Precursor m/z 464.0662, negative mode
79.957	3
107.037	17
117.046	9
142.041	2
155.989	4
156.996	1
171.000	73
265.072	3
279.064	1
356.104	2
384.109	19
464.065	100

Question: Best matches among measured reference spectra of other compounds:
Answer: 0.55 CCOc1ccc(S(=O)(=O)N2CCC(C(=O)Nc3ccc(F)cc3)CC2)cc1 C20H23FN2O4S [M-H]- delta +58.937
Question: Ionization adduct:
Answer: [M-H]-
Question: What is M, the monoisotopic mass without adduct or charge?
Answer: 465.0743
Question: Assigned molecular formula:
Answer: C21H15N5O6S
Question: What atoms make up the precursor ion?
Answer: C21H14N5O6S-
Question: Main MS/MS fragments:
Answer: 384.109 C21H14N5O3-, 155.989 C6H4O3S-
Question: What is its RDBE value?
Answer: 17
Question: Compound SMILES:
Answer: O=c1c(N=Nc2ccc(S(=O)(=O)O)cc2)c(-c2ccc([N+](=O)[O-])cc2)[nH]n1-c1ccccc1
Question: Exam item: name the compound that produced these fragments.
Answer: PHPS1
Question: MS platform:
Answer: Orbitrap ID-X
Question: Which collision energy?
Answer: NCE 20/45/60 merged
